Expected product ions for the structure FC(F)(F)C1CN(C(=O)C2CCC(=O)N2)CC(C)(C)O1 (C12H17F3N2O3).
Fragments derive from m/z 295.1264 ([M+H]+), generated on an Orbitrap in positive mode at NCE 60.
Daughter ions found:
strong (>30%): 84.044 [C4H6NO+]
medium (5-30%): 55.054 [C4H7+] 56.049 [C3H6N+] 184.094 [C7H13F3NO+]
weak (<5%): 41.038 [C3H5+] 71.073 [C4H9N+] 126.037 137.016
